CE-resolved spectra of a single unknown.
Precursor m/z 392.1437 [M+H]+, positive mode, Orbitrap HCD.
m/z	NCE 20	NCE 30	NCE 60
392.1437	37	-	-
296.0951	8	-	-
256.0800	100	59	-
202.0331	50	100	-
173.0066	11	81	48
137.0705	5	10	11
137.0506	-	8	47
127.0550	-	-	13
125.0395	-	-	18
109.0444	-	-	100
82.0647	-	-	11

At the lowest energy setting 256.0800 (C12H15FNO2S+) is the base peak; at the highest, 109.0444 (C7H6F+) is.
Question: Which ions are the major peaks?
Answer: 256.0800 C12H15FNO2S+; 202.0331 C8H9FNO2S+; 173.0066 C7H6FO2S+; 137.0705 C7H9N2O+; 109.0444 C7H6F+; 82.0647 C5H8N+
Question: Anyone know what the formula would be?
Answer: C19H22FN3O3S
Question: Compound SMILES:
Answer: Cc1cc(F)ccc1S(=O)(=O)N1CCC(COc2ccc(C3CC3)nn2)C1
